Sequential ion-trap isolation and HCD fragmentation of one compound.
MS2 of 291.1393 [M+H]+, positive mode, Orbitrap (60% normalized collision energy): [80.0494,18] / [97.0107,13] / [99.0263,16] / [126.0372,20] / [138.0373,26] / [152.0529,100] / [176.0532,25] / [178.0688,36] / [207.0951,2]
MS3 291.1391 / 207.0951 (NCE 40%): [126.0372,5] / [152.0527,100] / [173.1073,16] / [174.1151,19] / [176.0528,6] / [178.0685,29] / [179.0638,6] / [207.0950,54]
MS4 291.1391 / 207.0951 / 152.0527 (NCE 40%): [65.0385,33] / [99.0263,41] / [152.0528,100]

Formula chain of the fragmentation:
C13H19N6S+, minus C2H4N4 gives C11H15N2S+, minus C3H5N gives C8H10NS+
- Which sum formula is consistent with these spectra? C13H18N6S
- Report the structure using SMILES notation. Cn1nnnc1N1CCCC(c2nc3c(s2)CCC3)C1
